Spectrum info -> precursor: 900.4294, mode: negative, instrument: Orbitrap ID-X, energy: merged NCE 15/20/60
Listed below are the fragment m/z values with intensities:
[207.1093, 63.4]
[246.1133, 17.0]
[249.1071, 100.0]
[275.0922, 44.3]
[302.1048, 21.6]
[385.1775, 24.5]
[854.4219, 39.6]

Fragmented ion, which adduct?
[M+HCOO]-
Can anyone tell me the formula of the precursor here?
C47H53BF2N11O5-
What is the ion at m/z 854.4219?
C46H51BF2N11O3-
Which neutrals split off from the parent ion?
CH2O2 (formic acid from the adduct) to 854.4219
Formula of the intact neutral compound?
C46H52BF2N11O3
Report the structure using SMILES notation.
Cc1cc(C)n2c1C=C1C=CC(CCC(=O)NCCN3CCN(CC=CC(=O)N4CCCC(n5nc(-c6ccc(Oc7ccccc7)cc6)c6c(N)ncnc65)C4)CC3)=[N+]1[B-]2(F)F
